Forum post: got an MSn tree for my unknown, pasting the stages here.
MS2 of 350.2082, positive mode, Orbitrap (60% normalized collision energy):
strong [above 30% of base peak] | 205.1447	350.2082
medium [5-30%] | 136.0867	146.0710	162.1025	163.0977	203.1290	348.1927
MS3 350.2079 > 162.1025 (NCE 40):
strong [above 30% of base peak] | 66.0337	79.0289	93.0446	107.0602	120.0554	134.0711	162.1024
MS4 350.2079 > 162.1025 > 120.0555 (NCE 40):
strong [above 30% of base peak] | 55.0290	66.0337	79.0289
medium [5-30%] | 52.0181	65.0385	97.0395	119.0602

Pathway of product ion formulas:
C19H24N7+ -(C10H12N4)-> C9H12N3+ -(C3H6)-> C6H6N3+
Which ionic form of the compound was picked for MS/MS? [M+H]+
What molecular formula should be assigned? C19H23N7
Proposed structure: Cc1cc(N2CCN(c3cnccc3C#N)CC2)nc(N2CCCC2)n1
